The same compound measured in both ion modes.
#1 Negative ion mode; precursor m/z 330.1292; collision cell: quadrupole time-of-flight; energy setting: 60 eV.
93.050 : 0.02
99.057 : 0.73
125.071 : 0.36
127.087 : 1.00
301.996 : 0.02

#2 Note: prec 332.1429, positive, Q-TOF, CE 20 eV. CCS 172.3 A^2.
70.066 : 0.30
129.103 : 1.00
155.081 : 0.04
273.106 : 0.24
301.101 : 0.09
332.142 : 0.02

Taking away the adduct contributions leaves 331.1365 from 330.1292 as [M-H]-; 331.1356 from 332.1429 as [M+H]+.
What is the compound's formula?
C17H21N3O2S
For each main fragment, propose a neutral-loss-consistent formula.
from the [M+H]+ precursor, 301.101 C16H17N2O2S+; 273.106 C15H17N2OS+; 155.081 C7H11N2O2+; 129.103 C6H13N2O+; 70.066 C4H8N+
Give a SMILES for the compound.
c1ccc2c(CCNC(=O)N3CCCC3C(=O)NC)csc2c1
